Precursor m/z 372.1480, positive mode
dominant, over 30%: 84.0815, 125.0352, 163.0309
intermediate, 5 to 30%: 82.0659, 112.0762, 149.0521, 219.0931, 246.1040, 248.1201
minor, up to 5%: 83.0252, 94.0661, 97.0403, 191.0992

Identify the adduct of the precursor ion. [M+H]+. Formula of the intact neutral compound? C18H18FN5O3. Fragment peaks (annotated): 248.1201 C13H15FN3O+; 219.0931 C12H12FN2O+; 163.0309 C8H4FN2O+; 112.0762 C6H10NO+; 84.0815 C5H10N+. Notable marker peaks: 84.0815 = tetrahydropyridinium (piperidine type). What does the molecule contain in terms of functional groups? urea, benzene ring, piperidine, aryl fluoride. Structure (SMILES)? Cc1cc(NC(=O)N2CCCC(c3nc(-c4cccc(F)c4)no3)C2)no1. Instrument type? Bruker timsTOF Pro 2. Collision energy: 40 eV. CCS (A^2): 178.8.
